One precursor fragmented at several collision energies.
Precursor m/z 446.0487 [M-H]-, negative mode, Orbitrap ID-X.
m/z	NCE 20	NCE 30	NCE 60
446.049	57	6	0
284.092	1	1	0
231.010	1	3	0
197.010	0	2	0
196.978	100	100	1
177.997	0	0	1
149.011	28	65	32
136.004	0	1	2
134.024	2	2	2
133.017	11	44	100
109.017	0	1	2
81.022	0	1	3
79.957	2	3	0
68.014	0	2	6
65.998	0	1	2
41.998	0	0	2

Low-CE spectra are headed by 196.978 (C7H3NO4S-); high-CE spectra are headed by 133.017 (C7H3NO2-).
FRAGMENTS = 196.978 C7H3NO4S-, 133.017 C7H3NO2-
FORMULA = C19H17N3O6S2
SMILES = O(C)c1ccc(CN(c2nccs2)S(=O)(=O)c2ccc3[nH]c(=O)oc3c2)c(OC)c1
NAME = N-(2,4-Dimethoxybenzyl)-2-oxo-N-(thiazol-2-yl)-2,3-dihydrobenzo[d]oxazole-6-sulfonamide
